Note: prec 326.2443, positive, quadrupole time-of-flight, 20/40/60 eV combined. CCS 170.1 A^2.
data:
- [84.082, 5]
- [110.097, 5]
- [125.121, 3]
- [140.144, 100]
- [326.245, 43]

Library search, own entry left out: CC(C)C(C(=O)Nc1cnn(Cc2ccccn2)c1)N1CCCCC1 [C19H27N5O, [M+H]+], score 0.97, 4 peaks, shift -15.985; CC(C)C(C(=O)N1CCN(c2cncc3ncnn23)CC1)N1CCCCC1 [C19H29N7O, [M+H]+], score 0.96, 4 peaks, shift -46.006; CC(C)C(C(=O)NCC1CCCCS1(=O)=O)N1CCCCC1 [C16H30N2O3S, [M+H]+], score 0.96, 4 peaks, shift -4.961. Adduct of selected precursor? [M+H]+. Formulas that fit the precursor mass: C17H31N3O3 (+1.5 ppm), C12H32ClN7O (+4.1 ppm), C11H32N7O2P (+4.7 ppm), C17H31F4N (-6.9 ppm), C12H29F2N7O (-9.7 ppm); 13 CHNOPSFCl formulas within 10 ppm. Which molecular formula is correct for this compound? C17H31N3O3. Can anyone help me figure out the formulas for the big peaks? 140.144 C9H18N+, 125.121 C8H15N+, 110.097 C7H12N+, 84.082 C5H10N+. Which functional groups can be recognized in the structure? amide, methoxy, tertiary amine, carbamate, piperidine. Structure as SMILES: COC(=O)N1CCCN(C(=O)C(C(C)C)N2CCCCC2)CC1. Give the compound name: methyl 4-[3-methyl-2-(piperidin-1-yl)butanoyl]-1,4-diazepane-1-carboxylate.
